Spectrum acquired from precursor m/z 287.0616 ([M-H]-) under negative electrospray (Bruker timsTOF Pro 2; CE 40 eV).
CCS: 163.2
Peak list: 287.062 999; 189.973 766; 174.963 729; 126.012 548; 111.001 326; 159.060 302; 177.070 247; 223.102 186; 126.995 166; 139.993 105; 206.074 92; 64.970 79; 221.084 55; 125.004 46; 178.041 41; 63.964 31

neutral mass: 288.0699
precursor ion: C12H16ClN2O2S-
formula: C12H17ClN2O2S
rdbe: 5
groups: primary amine, sulfonamide, benzene ring, aryl chloride
smiles: NC1CCCCC1NS(=O)(=O)c1ccc(Cl)cc1
